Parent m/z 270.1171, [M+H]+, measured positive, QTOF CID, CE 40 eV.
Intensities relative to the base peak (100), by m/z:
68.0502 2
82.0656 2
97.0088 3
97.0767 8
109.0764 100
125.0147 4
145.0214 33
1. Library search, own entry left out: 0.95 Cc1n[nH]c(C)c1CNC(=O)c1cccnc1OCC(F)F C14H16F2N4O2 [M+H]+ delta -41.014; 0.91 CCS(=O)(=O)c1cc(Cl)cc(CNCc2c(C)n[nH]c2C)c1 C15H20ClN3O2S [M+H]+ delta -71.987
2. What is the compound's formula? C11H13F2N5O
3. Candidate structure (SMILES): Cc1n[nH]c(C)c1CNC(=O)c1cc(C(F)F)[nH]n1
